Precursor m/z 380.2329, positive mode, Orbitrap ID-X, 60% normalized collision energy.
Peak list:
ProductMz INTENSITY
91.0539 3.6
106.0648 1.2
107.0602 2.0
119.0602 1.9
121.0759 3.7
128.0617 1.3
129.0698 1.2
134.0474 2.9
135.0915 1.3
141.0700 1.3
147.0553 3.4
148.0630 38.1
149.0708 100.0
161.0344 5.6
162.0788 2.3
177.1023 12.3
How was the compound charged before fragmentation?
[M+H]+
Looking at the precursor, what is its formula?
C23H30N3O2+
Assigned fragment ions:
177.1023 C10H13N2O+, 149.0708 C8H9N2O+, 148.0630 C8H8N2O+, 121.0759 C7H9N2+, 91.0539 C7H7+
What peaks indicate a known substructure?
91.0539 = benzyl/tropylium
Which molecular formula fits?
C23H29N3O2
IHD?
11
Which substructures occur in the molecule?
aniline nitrogen; urea; benzene ring
Please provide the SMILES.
CCN(C)c1ccccc1NC(=O)N1CC2(CCOCC2)C1c1ccccc1
Putative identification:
N-{2-[ethyl(methyl)amino]phenyl}-1-phenyl-7-oxa-2-azaspiro[3.5]nonane-2-carboxamide
